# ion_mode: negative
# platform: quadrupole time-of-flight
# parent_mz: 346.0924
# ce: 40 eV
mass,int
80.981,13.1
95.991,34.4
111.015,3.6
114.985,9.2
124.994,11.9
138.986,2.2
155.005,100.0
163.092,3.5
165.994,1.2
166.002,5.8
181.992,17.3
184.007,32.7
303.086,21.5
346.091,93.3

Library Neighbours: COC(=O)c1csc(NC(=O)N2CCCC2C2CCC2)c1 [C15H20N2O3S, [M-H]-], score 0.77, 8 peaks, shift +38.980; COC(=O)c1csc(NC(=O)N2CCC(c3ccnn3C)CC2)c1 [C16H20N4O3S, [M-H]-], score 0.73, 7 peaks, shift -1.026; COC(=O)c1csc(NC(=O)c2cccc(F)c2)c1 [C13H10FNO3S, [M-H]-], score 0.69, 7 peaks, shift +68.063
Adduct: [M-H]-
Formula: C18H18FNO3S
Smiles: COC(=O)c1csc(NC(=O)C2(c3ccc(F)cc3)CCCC2)c1
